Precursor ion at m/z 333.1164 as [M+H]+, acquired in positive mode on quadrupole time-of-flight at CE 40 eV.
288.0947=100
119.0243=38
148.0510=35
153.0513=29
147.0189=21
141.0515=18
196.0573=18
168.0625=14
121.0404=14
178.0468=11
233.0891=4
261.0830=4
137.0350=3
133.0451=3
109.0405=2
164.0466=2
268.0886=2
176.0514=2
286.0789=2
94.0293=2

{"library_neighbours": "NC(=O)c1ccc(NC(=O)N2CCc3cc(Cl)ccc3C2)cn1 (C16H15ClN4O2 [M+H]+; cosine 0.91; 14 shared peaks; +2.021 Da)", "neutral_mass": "332.1085", "candidate_formulas": "C16H14F2N4O2 (+1.9 ppm), C9H21ClN4O7 (-2.3 ppm), C11H15ClF2N8 (+4.5 ppm), C19H21FS2 (+6.8 ppm); 74 CHNOPSFCl formulas within 10 ppm", "formula": "C16H14F2N4O2", "smiles": "NC(=O)c1ccc(NC(=O)N2CCc3c(F)cc(F)cc3C2)cn1"}
